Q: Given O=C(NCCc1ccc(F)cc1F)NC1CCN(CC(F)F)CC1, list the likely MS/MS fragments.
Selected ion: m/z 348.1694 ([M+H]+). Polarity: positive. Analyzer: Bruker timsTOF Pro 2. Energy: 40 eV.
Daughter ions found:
92.031, 3% C3H4F2N+ | 94.047, 9% C3H6F2N+ | 120.062, 10% C5H8F2N+ | 141.052, 11% | 146.078, 5% C7H10F2N+ | 148.094, 100% C7H12F2N+ | 191.100, 11% C8H13F2N2O+
CCS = 173.0
